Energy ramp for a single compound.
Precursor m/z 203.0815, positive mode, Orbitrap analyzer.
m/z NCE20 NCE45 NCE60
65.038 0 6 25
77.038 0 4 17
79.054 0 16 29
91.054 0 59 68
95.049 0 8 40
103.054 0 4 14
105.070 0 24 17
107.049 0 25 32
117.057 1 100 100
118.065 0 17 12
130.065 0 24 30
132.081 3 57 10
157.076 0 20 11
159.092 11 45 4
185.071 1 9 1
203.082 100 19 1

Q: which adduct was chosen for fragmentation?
[M+H]+
Can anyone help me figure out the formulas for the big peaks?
159.092 C10H11N2+; 157.076 C10H9N2+; 107.049 C7H7O+; 103.054 C8H7+; 95.049 C6H7O+; 91.054 C7H7+; 79.054 C6H7+; 77.038 C6H5+
Composition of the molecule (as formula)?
C11H10N2O2
SMILES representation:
Cc1cc(C(=O)O)ccc1-n1cccn1
What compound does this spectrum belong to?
3-methyl-4-(1H-pyrazol-1-yl)benzoic acid
